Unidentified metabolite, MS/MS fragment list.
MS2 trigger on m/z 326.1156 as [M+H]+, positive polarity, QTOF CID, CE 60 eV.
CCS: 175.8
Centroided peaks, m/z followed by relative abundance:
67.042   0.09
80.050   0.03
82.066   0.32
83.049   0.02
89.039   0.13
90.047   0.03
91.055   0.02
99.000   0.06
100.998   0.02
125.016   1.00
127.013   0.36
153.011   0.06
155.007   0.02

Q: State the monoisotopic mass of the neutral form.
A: 325.1081
Q: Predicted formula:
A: C16H20ClNO4
Q: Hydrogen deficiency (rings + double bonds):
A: 7
Q: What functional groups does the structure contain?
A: amide, alcohol, benzene ring, aryl chloride
Q: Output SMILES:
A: C(=O)(NCC1(O)CC(OCC)C1)C1COc2ccc(Cl)cc21
